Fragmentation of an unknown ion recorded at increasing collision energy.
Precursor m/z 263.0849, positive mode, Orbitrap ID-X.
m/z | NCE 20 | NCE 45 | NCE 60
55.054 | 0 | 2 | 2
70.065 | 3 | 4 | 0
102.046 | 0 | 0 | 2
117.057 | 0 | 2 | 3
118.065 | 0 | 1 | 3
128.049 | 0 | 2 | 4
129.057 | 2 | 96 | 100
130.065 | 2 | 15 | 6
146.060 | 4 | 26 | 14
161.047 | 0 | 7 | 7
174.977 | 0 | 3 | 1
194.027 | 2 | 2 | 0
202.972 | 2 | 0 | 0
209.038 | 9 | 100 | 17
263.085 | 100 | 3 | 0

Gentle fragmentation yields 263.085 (C13H15N2O2S+) as the main ion, while stronger fragmentation makes 129.057 (C9H7N+) the main ion.
{"adduct": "[M+H]+", "fragments": "209.038 C9H9N2O2S+, 130.065 C9H8N+, 129.057 C9H7N+", "formula": "C13H14N2O2S", "smiles": "O=S(=O)(NCC1CC1)c1ccc2ncccc2c1"}
